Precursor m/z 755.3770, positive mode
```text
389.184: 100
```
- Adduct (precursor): [2M+Na]+
- Which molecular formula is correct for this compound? C22H26N2O3
- Precursor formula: C44H52N4NaO6+
- What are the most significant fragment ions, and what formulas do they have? 389.184 C22H26N2NaO3+
- Rings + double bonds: 11
- Which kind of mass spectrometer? Bruker timsTOF Pro 2
- CE: 20 eV
- CCS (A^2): 270.8
